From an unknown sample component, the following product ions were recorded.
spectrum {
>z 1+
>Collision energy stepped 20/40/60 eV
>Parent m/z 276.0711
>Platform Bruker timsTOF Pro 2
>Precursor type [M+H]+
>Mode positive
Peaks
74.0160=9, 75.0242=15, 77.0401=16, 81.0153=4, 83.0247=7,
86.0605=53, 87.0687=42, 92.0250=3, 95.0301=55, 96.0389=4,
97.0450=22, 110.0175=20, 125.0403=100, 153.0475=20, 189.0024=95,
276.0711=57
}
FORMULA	C11H14FNO4S
NAME	4-(4-fluoro-3-methoxybenzenesulfonyl)morpholine
SMILES	COc1cc(S(=O)(=O)N2CCOCC2)ccc1F
